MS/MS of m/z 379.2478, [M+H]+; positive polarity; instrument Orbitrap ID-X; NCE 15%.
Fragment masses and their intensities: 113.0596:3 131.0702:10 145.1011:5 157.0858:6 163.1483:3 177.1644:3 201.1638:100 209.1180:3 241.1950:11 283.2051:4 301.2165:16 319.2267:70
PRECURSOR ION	C22H35O5+
FORMULA	C22H34O5
RDBE	6
GROUPS	carboxylic acid, ester
NAME	17-Acetoxygrindelic acid
SMILES	CC(=O)OCC1=CCC2C(C)(C)CCCC2(C)C12CCC(C)(CC(=O)O)O2
